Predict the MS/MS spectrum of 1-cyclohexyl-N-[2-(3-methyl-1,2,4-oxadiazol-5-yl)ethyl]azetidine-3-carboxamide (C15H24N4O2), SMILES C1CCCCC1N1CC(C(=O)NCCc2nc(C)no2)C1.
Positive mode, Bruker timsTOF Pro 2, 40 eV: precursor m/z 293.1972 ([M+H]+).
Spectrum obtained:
strong (>30%): 111.056
medium (5-30%): 69.046 72.046 83.086 101.072 112.113 140.083 164.083
weak (<5%): 84.046 99.056 182.093
Ion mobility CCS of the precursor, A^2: 170.2
